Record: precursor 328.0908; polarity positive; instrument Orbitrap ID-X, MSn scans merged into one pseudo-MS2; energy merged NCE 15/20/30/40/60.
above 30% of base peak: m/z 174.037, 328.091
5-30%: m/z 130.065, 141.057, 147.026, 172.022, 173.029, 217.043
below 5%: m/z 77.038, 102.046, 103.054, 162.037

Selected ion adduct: [M+H]+
So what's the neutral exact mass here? 327.0842
Molecular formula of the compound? C17H14FN3OS
Proposed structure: O=C(NCc1cccnc1-c1cccs1)Nc1ccccc1F
